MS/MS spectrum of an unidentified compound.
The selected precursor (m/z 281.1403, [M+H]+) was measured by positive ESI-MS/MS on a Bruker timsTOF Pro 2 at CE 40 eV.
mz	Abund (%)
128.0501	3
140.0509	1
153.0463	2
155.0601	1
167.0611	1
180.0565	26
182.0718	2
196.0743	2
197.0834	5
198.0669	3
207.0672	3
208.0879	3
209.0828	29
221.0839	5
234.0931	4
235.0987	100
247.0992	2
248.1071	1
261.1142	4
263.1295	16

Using [M+H]+, the arithmetic 281.1403 - 1.0073 gives 280.1330 Da for M.
Mass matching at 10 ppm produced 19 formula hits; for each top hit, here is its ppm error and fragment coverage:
C16H16N4O +2.2 ppm, 95%
C8H17F5N4O +2.8 ppm, 86%
C12H21FO6 +2.9 ppm, 74%
C8H20N6O3S +4.5 ppm, 95%
C9H13FN10 +7.7 ppm, 82%
Coverage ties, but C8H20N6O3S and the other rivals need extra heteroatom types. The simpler C16H16N4O is right (+2.2 ppm; RDBE 11).
Assigned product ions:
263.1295 C16H15N4+, loss of water (H2O)
235.0987 C14H11N4+, loss of C2H6O
221.0839 C13H9N4+, loss of C3H8O
209.0828 C12H9N4+, loss of C4H8O
207.0672 C12H7N4+, loss of C4H10O
197.0834 C11H9N4+, loss of C5H8O
180.0565 C11H6N3+, loss of C5H11NO
Matched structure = 4-[2-(3-hydroxypiperidin-1-yl)pyrimidin-5-yl]benzonitrile, C16H16N4O, N#Cc1ccc(-c2cnc(N3CCCC(O)C3)nc2)cc1
